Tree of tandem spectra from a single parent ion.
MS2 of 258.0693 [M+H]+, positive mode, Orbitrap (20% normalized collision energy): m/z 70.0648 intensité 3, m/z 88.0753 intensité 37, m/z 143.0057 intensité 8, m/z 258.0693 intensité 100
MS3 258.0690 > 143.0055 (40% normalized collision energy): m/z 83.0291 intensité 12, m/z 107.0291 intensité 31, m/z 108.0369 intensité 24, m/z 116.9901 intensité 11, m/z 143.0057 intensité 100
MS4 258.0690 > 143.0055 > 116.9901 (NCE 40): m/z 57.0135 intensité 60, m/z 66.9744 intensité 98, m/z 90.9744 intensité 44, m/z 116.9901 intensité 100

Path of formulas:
C12H14ClFNO2+ -(C5H9NO2)-> C7H5ClF+ -(C2H2)-> C5H3ClF+
FORMULA	C12H13ClFNO2
SMILES	C(=O)(Cc1c(F)cccc1Cl)N1CC(CO)C1
